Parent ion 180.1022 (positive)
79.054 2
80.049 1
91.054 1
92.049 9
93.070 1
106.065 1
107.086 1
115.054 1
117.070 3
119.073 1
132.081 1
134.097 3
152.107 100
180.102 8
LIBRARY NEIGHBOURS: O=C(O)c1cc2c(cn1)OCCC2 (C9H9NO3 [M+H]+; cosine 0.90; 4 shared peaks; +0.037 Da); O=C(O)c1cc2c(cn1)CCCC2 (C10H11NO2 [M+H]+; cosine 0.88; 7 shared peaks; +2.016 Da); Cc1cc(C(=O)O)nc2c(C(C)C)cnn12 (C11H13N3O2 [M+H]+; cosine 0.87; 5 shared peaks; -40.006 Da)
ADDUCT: [M+H]+
FORMULA: C10H13NO2
FRAGMENTS: 152.107 C9H14NO+; 92.049 C6H6N+
NP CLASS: Alkaloids; Nicotinic acid alkaloids; Pyridine alkaloids
GROUPS: carboxylic acid, pyridine
SMILES: CCCCc1ccc(C(=O)O)nc1
NAME: fusaric acid
REPORTED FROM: Fusarium oxysporum, Fusarium fujikuroi, Gibberella nygamai, Gibberella fujikuroi and others
INSTRUMENT: Orbitrap ID-X
COLLISION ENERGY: NCE 30
